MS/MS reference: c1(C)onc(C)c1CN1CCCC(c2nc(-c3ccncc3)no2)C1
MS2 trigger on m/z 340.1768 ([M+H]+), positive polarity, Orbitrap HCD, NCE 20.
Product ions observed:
Major (>30%): 110.060 [C6H8NO+]; 231.124 [C12H15N4O+]. Moderate (5-30%): 68.049 [C4H6N+]; 340.177 [C18H22N5O2+].
